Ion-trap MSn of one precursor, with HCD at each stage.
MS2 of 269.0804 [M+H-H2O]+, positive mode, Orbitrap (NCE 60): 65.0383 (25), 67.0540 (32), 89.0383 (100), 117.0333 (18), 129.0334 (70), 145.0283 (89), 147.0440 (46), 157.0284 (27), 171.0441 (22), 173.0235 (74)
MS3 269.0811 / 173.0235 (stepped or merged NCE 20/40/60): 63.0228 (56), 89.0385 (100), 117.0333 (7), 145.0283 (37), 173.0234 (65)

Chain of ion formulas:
C16H13O4+, minus C6H8O gives C10H5O3+
{"formula": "C16H14O5", "class": "Phenylpropanoids and polyketides > Coumarins and derivatives > Furanocoumarins", "smiles": "CC1(C)OC1COc1c2occc2cc2ccc(=O)oc12", "name": "Heraclenin", "main_family": "Apiaceae"}
